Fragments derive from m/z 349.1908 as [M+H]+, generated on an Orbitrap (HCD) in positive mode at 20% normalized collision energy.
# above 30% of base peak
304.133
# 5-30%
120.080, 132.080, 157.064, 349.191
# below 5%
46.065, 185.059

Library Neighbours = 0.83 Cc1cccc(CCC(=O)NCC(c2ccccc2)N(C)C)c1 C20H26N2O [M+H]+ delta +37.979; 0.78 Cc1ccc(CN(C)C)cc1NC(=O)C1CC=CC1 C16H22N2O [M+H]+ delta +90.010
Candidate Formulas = C22H24N2O2 (-0.7 ppm), C13H26FN6O2P (-1.0 ppm), C17H25ClN6 (+1.7 ppm), C15H29F4O2P (-1.7 ppm), C19H25FN2O3 (-4.0 ppm); 20 CHNOPSFCl formulas within 5 ppm
Formula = C22H24N2O2
Neutral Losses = C2H7N (dimethylamine or ethylamine) to 304.133
Smiles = CN(C)C(CNC(=O)COc1ccc2ccccc2c1)c1ccccc1
